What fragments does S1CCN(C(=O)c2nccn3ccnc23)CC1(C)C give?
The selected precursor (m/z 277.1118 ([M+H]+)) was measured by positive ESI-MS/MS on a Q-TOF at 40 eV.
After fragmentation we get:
strong (>30%): 199.0987 [C11H11N4+] 120.0560 [C6H6N3+] 118.0405 [C6H4N3+]
medium (5-30%): 259.1022 [C13H15N4S+] 172.0871 162.1031 157.0639 146.0363 [C7H4N3O+] 145.0515 [C7H5N4+] 132.0565 88.0220 [C3H6NS+] 87.0264 [C4H7S+]
CCS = 163.2
